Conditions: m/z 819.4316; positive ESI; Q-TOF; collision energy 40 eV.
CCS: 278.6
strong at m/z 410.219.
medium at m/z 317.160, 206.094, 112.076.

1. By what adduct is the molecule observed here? [2M+H]+
2. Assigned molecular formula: C22H27N5O3
3. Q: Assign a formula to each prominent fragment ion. 410.219 C22H28N5O3+; 317.160 C16H21N4O3+; 206.094 C10H12N3O2+; 112.076 C6H10NO+
4. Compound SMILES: O=C(Nc1ccc(N2CCOCC2)nc1)C1CCN(C(=O)Nc2ccccc2)CC1
